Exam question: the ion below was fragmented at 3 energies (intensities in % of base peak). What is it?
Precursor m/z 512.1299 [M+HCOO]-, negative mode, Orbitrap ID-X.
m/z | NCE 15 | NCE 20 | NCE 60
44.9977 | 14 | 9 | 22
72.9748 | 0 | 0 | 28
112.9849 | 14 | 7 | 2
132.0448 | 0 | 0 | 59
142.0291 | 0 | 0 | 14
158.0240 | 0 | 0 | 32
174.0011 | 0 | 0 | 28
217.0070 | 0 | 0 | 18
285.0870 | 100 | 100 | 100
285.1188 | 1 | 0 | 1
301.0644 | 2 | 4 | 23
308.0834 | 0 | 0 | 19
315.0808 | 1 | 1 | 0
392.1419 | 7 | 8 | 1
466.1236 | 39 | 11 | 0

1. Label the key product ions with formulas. 466.1236 C24H21FN3O4S-; 301.0644 C15H13N2O3S-; 217.0070 C10H5N2O2S-; 132.0448 C8H6NO-; 72.9748 C2HOS-
2. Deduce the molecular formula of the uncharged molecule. C24H22FN3O4S
3. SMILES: O=C(CSc1nc2c(oc3ccccc32)c(=O)n1CC1CCCO1)NCc1ccc(F)cc1
